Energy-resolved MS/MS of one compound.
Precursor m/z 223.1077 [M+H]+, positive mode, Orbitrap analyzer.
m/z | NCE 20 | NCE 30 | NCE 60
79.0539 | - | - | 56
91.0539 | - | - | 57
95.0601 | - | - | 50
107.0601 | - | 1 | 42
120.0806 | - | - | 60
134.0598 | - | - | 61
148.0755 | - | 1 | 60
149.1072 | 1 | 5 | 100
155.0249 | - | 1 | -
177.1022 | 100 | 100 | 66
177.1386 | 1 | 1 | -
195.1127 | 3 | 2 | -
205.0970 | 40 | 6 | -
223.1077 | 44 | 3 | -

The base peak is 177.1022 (C10H13N2O+) when the collision energy is low and 149.1072 (C9H13N2+) when it is high.
1. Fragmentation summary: 205.0970 C11H13N2O2+; 177.1022 C10H13N2O+; 149.1072 C9H13N2+; 148.0755 C9H10NO+; 134.0598 C8H8NO+; 107.0601 C6H7N2+; 95.0601 C5H7N2+
2. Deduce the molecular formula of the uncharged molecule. C11H14N2O3
3. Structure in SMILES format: n1(CC(=O)O)nc2c(cc1=O)CCCCC2
